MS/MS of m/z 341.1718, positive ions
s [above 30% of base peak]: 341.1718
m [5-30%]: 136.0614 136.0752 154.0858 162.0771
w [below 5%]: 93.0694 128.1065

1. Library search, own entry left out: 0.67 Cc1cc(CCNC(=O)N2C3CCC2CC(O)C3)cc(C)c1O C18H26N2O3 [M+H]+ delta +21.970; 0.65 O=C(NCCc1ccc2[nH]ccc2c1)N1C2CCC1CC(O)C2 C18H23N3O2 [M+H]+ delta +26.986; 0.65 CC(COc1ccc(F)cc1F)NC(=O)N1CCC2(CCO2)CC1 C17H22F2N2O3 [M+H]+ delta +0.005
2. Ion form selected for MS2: [M+H]+
3. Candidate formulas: C9H21F5N6O2 (-0.3 ppm), C17H20N6O2 (-0.7 ppm), C22H25FS (-4.6 ppm); 24 CHNOPSFCl formulas within 5 ppm
4. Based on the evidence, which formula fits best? C17H20N6O2
5. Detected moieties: amide; methoxy; benzene ring; imidazole; pyrimidine
6. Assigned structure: COc1c(C)ccc(NC(=O)C(C)n2cnc3c(N)ncnc32)c1C
7. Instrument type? Orbitrap ID-X
8. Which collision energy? 20% (normalized)
